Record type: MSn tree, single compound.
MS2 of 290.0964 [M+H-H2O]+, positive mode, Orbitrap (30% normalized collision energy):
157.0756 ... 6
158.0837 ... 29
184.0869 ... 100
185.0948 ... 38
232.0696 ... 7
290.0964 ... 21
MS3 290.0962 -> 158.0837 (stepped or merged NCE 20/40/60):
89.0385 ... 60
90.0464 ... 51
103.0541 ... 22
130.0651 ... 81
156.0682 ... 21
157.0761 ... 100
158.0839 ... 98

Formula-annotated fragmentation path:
C14H16N3O2S+ -(C4H6NO2S)-> C10H10N2+
FORMULA: C14H17N3O3S
SMILES: O=S(=O)(NCC(O)c1ccc(-n2cccn2)cc1)C1CC1
